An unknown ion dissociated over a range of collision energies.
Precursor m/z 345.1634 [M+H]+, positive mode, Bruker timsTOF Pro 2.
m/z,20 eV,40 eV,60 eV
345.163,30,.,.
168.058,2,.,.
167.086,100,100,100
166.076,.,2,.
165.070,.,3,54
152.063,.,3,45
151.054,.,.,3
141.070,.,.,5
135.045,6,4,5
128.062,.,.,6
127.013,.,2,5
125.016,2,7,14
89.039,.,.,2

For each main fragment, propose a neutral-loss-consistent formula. 167.086 C13H11+, 165.070 C13H9+, 152.063 C12H8+
From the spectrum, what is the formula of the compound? C19H24N2O2S
Report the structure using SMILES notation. CS(=O)(=O)NC1CCN(Cc2ccc(-c3ccccc3)cc2)CC1
